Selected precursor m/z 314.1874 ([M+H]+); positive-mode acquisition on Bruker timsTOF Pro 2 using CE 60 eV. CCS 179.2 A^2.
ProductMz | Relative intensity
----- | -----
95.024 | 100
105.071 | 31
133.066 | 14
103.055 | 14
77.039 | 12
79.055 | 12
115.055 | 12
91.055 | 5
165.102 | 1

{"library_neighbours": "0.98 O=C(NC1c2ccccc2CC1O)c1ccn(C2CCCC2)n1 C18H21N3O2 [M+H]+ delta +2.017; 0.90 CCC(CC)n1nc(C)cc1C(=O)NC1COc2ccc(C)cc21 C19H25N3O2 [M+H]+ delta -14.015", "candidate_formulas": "C13H26F3N3S (+0.5 ppm), C11H23N9S (+1.3 ppm), C18H23N3O2 (+3.5 ppm), C13H29FNO4P (-5.4 ppm), C23H23N (-9.3 ppm); 26 CHNOPSFCl formulas within 10 ppm", "formula": "C18H23N3O2", "precursor_ion": "C18H24N3O2+", "fragments": "133.066 C9H9O+, 105.071 C8H9+, 95.024 C4H3N2O+", "smiles": "CCC(CC)n1ccc(C(=O)NC2c3ccccc3CC2O)n1"}
